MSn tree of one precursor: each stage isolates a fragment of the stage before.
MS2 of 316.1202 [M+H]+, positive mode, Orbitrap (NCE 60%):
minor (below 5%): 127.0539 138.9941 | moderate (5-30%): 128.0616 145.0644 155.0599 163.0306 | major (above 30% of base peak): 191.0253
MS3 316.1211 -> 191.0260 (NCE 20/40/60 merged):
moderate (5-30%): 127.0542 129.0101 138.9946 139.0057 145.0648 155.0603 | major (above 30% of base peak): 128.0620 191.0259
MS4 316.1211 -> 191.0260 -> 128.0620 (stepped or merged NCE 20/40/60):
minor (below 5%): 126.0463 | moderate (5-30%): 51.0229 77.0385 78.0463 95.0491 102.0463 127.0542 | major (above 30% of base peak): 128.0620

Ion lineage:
C17H19ClN3O+ -(C6H11N3)-> C11H8ClO+ -(CClO)-> C10H8+
- Suggest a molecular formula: C17H18ClN3O
- Class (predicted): Halobenzenes
- SMILES: Clc1cccc(-c2ccc(CNCCCn3ccnc3)o2)c1
